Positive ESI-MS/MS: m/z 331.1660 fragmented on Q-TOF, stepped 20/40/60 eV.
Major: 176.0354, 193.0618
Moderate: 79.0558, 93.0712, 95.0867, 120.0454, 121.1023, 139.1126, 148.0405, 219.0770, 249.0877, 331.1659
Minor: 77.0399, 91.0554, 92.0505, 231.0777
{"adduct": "[M+H]+", "neutral_mass": "330.1580", "precursor_ion": "C18H23N2O4+", "formula": "C18H22N2O4", "rdbe": "9", "groups": "amide, benzene ring", "smiles": "Cn1c(=O)oc2c(C(=O)NC3CCOC4(CCCC4)C3)cccc21"}
